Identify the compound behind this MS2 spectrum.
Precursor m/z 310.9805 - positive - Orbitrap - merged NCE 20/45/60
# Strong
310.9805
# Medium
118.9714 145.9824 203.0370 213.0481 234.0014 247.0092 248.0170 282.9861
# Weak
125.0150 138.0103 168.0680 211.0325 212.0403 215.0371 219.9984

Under [M+H]+, neutral M equals 310.9805 - 1.0073 = 309.9732 Da.
Neutral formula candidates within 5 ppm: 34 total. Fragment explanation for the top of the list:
C12H8ClN2O2PS -0.1 ppm, 100%
C13H8Cl2N2OS -0.7 ppm, 100%
C9H11O6PS2 -0.8 ppm, 85%
Candidate C13H8Cl2N2OS preferred (-0.7 ppm, RDBE 10); candidates such as C12H8ClN2O2PS achieve the same coverage only with more heteroatom kinds.
Formulas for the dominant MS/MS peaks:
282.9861 C12H9Cl2N2S+, loss of carbon monoxide (CO)
248.0170 C12H9ClN2S+, loss of CClO
247.0092 C12H8ClN2S+, loss of CHClO
234.0014 C11H7ClN2S+, loss of C2H2ClO
213.0481 C12H9N2S+, loss of CCl2O
145.9824 C5H5ClNS+, loss of C8H4ClNO
118.9714 C4H4ClS+, loss of C9H5ClN2O
ID: O=C1CN=C(c2ccccc2Cl)c2cc(Cl)sc2N1  FORMULA: C13H8Cl2N2OS
